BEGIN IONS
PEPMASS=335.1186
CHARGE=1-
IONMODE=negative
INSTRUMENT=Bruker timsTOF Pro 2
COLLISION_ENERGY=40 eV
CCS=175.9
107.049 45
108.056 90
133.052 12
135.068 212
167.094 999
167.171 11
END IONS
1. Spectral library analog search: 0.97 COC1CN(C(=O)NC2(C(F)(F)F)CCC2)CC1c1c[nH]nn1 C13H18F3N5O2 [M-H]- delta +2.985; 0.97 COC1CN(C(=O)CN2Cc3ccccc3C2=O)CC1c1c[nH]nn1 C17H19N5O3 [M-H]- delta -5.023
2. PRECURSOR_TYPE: [M-H]-
3. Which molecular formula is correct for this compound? C15H20N4O3S
4. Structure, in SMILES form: COC1CN(S(=O)(=O)Cc2ccc(C)cc2)CC1c1c[nH]nn1
